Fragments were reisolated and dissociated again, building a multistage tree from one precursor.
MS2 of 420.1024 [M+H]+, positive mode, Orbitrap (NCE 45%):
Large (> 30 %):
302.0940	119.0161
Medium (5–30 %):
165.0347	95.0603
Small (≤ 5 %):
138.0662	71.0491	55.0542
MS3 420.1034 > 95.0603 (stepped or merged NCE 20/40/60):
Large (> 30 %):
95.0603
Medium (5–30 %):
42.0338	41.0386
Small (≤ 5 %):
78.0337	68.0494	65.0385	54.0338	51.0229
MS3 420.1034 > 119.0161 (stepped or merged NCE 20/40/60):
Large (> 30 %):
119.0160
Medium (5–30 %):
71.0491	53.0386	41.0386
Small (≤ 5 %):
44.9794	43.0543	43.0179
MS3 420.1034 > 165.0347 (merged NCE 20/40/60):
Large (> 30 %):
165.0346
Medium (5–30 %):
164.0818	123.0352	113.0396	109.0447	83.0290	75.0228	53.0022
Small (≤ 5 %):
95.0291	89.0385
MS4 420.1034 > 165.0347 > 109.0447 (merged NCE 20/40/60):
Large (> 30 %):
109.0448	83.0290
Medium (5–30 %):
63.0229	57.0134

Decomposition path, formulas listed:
C19H19FN3O5S+ -(C14H12FNO5S)-> C5H7N2+
C19H19FN3O5S+ -(C15H12FN3O3)-> C4H7O2S+
C19H19FN3O5S+ -(C10H13N3O3S)-> C9H6FO2+ -(C2O2)-> C7H6F+
{"formula": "C19H18FN3O5S", "smiles": "Cc1nn(C2CCS(=O)(=O)C2)c(C)c1NC(=O)c1cc(=O)c2ccc(F)cc2o1"}
